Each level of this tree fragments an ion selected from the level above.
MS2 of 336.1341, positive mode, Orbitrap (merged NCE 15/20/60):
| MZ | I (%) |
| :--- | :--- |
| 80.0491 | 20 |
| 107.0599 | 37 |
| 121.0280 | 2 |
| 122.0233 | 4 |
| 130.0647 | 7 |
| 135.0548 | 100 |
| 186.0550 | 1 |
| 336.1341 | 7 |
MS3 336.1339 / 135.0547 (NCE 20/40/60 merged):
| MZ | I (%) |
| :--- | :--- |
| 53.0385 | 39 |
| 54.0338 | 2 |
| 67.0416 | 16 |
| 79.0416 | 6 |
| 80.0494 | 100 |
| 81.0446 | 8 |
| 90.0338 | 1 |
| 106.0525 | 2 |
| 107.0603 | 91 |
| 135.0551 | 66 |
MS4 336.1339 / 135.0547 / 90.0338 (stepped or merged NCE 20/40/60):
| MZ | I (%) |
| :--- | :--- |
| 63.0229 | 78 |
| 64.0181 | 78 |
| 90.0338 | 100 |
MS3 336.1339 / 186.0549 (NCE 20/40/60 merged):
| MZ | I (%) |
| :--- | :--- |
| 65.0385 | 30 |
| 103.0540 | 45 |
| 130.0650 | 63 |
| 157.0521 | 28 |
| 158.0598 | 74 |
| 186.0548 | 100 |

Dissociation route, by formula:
C19H18N3O3+, minus C12H11NO2 gives C7H7N2O+, minus CH3NO gives C6H4N+
C19H18N3O3+, minus C8H10N2O gives C11H8NO2+
{"adduct": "[M+H]+", "formula": "C19H17N3O3", "smiles": "Cc1ccc(NC(=O)N2N=C(c3ccco3)CC2c2ccco2)cc1"}
